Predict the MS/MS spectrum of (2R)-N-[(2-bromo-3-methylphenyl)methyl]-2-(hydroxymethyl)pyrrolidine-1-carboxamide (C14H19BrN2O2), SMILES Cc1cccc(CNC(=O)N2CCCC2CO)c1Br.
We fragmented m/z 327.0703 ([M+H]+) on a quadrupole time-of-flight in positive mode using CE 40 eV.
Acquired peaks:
Masse 67.054, Int. 50 <C5H7+>
Masse 82.064, Int. 31 <C5H8N+>
Masse 84.081, Int. 559 <C5H10N+>
Masse 85.064, Int. 61 <C5H9O+>
Masse 102.092, Int. 999 <C5H12NO+>
Masse 104.062, Int. 28 <C8H8+>
Masse 182.981, Int. 196 <C8H8Br+>
